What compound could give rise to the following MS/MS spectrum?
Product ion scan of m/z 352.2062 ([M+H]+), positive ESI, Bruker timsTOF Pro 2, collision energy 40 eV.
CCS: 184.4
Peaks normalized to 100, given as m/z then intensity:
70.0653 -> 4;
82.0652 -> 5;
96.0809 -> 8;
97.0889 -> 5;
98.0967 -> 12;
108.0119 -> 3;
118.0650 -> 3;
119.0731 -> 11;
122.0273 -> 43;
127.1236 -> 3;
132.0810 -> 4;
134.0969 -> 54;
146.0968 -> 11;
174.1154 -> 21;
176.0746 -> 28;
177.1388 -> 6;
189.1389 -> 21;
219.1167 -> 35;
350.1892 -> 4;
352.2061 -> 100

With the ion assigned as [M+H]+, the free molecule has mass 352.2062 - 1.0073 = 351.1989.
formula_candidates=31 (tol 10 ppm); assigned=C18H29N3O2S; error=+2.5 ppm; rdbe=6
Which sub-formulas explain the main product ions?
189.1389 C12H17N2+, loss of C6H13NO2S
176.0746 C7H14NO2S+, loss of C11H16N2
174.1154 C11H14N2+, loss of C7H16NO2S
134.0969 C9H12N+, loss of C9H18N2O2S
122.0273 C3H8NO2S+, loss of C15H22N2
119.0731 C8H9N+, loss of C10H21N2O2S
98.0967 C6H12N+, loss of C12H18N2O2S
Rough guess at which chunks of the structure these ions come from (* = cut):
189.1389 *CN1CCN(c2ccccc2C)CC1
176.0746 *CC1CCCN(S(C)(=O)=O)C1
174.1154 *N1CCN(c2ccccc2C)CC1
98.0967 *CC1CCCN(*)C1
The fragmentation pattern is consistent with Cc1ccccc1N1CCN(CC2CCCN(S(C)(=O)=O)C2)CC1, formula C18H29N3O2S.
